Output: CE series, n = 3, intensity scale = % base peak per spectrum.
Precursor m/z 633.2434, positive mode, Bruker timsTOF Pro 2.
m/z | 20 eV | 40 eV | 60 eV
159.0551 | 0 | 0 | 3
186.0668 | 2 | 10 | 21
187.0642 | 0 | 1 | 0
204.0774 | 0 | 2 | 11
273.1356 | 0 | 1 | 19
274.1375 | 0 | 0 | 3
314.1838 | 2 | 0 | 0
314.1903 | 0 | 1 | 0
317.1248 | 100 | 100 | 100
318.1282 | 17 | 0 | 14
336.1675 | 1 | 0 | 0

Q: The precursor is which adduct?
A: [2M+H]+
Q: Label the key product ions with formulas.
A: 317.1248 C15H17N4O4+, 273.1356 C14H17N4O2+, 186.0668 C10H8N3O+
Q: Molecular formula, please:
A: C15H16N4O4
Q: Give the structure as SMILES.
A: n1(-c2ccc(C(=O)N3CCOCC3C(=O)O)c(C)c2)cncn1
